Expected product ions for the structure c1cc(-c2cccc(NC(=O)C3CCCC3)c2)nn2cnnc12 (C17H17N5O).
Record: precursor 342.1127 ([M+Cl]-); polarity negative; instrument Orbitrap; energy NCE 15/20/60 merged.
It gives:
[
342.1116:55
306.1352:100
210.0781:15
119.0363:16
]
